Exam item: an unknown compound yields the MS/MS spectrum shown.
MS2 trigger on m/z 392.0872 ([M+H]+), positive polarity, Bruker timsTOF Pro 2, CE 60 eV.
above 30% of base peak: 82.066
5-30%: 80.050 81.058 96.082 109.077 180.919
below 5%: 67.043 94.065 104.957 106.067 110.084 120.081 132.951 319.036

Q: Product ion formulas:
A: 109.077 C6H9N2+, 96.082 C6H10N+, 82.066 C5H8N+, 81.058 C5H7N+, 80.050 C5H6N+
Q: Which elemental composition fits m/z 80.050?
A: C5H6N+
Q: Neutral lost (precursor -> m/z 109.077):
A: C9H14ClNO3S2
Q: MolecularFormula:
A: C15H22ClN3O3S2
Q: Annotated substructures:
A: amide; tertiary amine; sulfonamide; piperidine; pyrrolidine; thiophene; aryl chloride
Q: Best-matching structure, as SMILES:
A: CN(C)C(=O)CN1C2CCC1CC(NS(=O)(=O)c1sccc1Cl)C2
Q: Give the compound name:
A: 2-[3-(3-chlorothiophene-2-sulfonamido)-8-azabicyclo[3.2.1]octan-8-yl]-N,N-dimethylacetamide
